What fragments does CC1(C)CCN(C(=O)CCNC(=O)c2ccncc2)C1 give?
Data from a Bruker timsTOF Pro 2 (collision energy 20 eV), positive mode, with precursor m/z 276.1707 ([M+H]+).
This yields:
mz:100.113 int:40 "C6H14N+"
mz:123.056 int:3 "C6H7N2O+"
mz:135.056 int:13 "C7H7N2O+"
mz:154.123 int:33 "C9H16NO+"
mz:177.067 int:40 "C9H9N2O2+"
mz:276.171 int:100 "C15H22N3O2+"
CCS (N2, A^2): 178.0
